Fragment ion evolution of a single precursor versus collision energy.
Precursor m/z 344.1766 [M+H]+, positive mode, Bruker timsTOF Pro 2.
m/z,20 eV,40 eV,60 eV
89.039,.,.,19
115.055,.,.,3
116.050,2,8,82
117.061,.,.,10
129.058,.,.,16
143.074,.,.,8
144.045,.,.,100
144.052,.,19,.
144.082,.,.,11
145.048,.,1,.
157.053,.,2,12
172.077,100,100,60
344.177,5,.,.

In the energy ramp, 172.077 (C11H10NO+) starts as the base peak and 144.045 (C9H6NO+) ends as it.
- For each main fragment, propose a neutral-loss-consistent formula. 172.077 C11H10NO+; 157.053 C10H7NO+; 144.082 C10H10N+; 144.045 C9H6NO+; 129.058 C9H7N+; 116.050 C8H6N+; 89.039 C7H5+
- Empirical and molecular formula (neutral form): C22H21N3O
- Annotation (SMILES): CCn1cc(C(=O)N(Cc2ccc(C#N)cc2)C2CC2)c2ccccc21
